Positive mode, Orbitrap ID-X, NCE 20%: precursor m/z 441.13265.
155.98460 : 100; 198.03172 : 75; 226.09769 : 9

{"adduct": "[M+H]+", "candidate_formulas": "C12H25Cl2F3N8S (+0.4 ppm), C22H27Cl2FN2S (-0.5 ppm), C22H21ClN4O4 (+0.5 ppm), C13H27Cl2FN4O7 (+2.9 ppm); 140 CHNOPSFCl formulas within 5 ppm", "formula": "C22H21ClN4O4", "fragments": "226.09769 C13H12N3O+", "class": "N-alkylindoles", "smiles": "c1cc(-c2noc(-c3cnc(OC(C)C)c(Cl)c3)n2)c2ccn(CCCC(=O)O)c2c1"}
